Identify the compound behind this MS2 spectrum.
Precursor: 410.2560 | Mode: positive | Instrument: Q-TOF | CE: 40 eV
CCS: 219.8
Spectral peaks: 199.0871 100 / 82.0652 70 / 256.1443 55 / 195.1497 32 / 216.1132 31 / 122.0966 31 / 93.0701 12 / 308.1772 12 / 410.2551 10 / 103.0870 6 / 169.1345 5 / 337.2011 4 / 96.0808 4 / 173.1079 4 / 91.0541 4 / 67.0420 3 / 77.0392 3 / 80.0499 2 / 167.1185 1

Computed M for [M+H]+: 410.2560 - 1.0073 = 409.2487
39 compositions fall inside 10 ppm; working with C23H31N5O2 (+2.3 ppm; RDBE 11).
Taking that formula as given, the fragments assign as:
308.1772 C19H22N3O+, loss of C4H10N2O
256.1443 C15H18N3O+, loss of C8H14N2O
216.1132 C12H14N3O+, loss of C11H18N2O
199.0871 C12H11N2O+, loss of C11H21N3O
195.1497 C11H19N2O+, loss of C12H13N3O
122.0966 C8H12N+, loss of C15H20N4O2
103.0870 C4H11N2O+, loss of C19H21N3O
93.0701 C7H9+, loss of C16H23N5O2
82.0652 C5H8N+, loss of C18H24N4O2
Parts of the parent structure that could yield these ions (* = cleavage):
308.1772 *C1CCC(*)CC(NC(=O)c2ccc(-n3nc(C)cc3C)cc2)C1
256.1443 *CC(C*)NC(=O)c1ccc(-n2nc(C)cc2C)cc1
216.1132 *NC(=O)c1ccc(-n2nc(C)cc2C)cc1
199.0871 *C(=O)c1ccc(-n2nc(C)cc2C)cc1
Final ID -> Cc1cc(C)n(-c2ccc(C(=O)NC3CC4CCC(C3)N4CC(=O)N(C)C)cc2)n1 | C23H31N5O2
